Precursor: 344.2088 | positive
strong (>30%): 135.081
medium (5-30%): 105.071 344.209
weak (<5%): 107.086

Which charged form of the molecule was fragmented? [M+H]+
Monoisotopic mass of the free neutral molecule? 343.2008
Molecular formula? C18H25N5O2
Interpreted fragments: 135.081 C9H11O+, 105.071 C8H9+
Present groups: amide; methoxy; tertiary amine; benzene ring; piperazine
What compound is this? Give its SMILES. COc1ccc(C)cc1CN1CCN(C(=O)CCn2cncn2)CC1
Which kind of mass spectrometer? Bruker timsTOF Pro 2
Energy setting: 20 eV
CCS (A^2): 180.4
